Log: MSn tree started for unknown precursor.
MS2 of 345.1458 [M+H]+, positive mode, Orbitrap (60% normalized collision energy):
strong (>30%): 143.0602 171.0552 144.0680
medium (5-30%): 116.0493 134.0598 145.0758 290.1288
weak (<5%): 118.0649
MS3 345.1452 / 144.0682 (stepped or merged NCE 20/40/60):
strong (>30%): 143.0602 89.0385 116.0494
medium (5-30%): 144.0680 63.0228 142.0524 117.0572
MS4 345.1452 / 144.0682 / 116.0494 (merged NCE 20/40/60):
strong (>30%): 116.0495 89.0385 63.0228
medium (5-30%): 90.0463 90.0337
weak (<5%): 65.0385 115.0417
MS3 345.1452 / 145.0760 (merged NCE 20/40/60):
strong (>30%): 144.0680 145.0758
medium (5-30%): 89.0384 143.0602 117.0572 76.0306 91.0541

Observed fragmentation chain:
C19H17N6O+, minus C10H9N4O gives C9H8N2+, minus CH2N gives C8H6N+
C19H17N6O+, minus C10H8N4O gives C9H9N2+
FORMULA	C19H16N6O
SMILES	Cc1nc(-c2cccc(NC(=O)c3ccc(-n4ccnc4)cc3)c2)n[nH]1
